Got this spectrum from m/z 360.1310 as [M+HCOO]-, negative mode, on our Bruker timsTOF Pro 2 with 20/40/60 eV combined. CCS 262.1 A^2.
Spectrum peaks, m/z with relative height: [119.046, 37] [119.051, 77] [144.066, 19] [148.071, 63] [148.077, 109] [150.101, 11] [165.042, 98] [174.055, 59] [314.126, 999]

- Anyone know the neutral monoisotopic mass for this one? 315.1331
- Report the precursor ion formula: C16H18N5O5-
- Annotate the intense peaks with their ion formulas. 314.126 C15H16N5O3-, 174.055 C10H8NO2-, 165.042 C6H5N4O2-, 148.077 C9H10NO-, 119.051 C8H7O-
- Determine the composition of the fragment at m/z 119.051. C8H7O-
- Losses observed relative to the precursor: CH2O2 (formic acid from the adduct) to 314.126
- Top-ranked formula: C15H17N5O3
- Unsaturation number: 10
- What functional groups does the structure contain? amide; phenol; urea; benzene ring; pyrazole
- Compound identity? N-[1-(carbamoylmethyl)-1H-pyrazol-4-yl]-7-hydroxy-1,2,3,4-tetrahydroisoquinoline-2-carboxamide
- Structure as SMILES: NC(=O)Cn1cc(NC(=O)N2CCc3ccc(O)cc3C2)cn1
